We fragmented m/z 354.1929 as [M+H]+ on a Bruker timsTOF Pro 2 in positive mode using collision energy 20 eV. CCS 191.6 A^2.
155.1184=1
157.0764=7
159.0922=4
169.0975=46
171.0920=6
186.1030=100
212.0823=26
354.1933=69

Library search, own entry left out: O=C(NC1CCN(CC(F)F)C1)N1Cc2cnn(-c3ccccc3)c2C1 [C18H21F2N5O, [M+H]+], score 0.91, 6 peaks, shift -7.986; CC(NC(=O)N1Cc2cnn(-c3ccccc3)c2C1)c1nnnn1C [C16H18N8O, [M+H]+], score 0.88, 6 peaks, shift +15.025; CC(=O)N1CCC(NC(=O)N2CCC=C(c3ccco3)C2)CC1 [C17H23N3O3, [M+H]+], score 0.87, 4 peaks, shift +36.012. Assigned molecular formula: C19H23N5O2. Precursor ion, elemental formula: C19H24N5O2+. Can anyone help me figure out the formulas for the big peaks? 212.0823 C12H10N3O+; 186.1030 C11H12N3+; 169.0975 C8H13N2O2+. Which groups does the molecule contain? lactam; urea; benzene ring; pyrazole. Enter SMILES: N1(C(=O)NCC2CCN(C)C(=O)C2)Cc2cnn(-c3ccccc3)c2C1. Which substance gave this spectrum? N-[(1-methyl-2-oxopiperidin-4-yl)methyl]-1-phenyl-1H,4H,5H,6H-pyrrolo[3,4-c]pyrazole-5-carboxamide.
